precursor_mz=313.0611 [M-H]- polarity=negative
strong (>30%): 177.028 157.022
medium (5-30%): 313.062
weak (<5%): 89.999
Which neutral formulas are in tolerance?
C15H14F3O2P (+0.1 ppm), C14H10F4N2O2 (+1.7 ppm), C15H14N4S2 (+7.6 ppm); 73 CHNOPSFCl formulas within 10 ppm
Chemical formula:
C14H10F4N2O2
Q: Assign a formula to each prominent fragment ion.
177.028 C6H4F3N2O-, 157.022 C6H3F2N2O-
Which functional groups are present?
amide, benzene ring, pyridine, trifluoromethyl, aryl fluoride
What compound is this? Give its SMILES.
O=C(Cc1ccc(F)cc1)Nc1cc(C(F)(F)F)c[nH]c1=O
MS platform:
Bruker timsTOF Pro 2
Which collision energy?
20/40/60 eV combined
CCS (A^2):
168.0
